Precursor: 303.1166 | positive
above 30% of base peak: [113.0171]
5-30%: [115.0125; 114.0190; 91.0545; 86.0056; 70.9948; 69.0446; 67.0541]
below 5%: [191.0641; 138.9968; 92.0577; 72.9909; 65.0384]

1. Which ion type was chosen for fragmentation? [M+H]+
2. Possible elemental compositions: C16H18N2O2S (+1.4 ppm), C8H22N4O4S2 (+3.6 ppm), C13H16F6O (-4.0 ppm), C21H15FO (-4.5 ppm), C16H15FN2O3 (+8.8 ppm); 49 CHNOPSFCl formulas within 10 ppm
3. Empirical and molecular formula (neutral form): C16H18N2O2S
4. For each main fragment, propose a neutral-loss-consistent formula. 113.0171 C4H5N2S+; 91.0545 C7H7+; 86.0056 C3H4NS+
5. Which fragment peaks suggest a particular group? 91.0545 = benzyl/tropylium
6. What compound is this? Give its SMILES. O=C(Nc1nc(Cc2ccccc2)cs1)C1CCOCC1
7. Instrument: Bruker timsTOF Pro 2
8. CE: 60 eV
9. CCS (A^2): 171.8
